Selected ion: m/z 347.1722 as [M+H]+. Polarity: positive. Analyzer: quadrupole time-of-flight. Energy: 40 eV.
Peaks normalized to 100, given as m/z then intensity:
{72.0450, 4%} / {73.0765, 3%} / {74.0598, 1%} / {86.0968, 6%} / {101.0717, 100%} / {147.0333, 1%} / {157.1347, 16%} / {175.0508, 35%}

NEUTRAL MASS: 346.1641
FORMULA: C17H22N4O4
SMILES: C(=O)(CN(C)Cc1nc(-c2ccc3c(c2)OCO3)no1)NC(C)(C)C
